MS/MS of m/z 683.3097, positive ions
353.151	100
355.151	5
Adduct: [2M+Na]+
Formula: C15H26N2O4S
Instrument: Bruker timsTOF Pro 2
Collision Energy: 40 eV
Ccs: 262.4
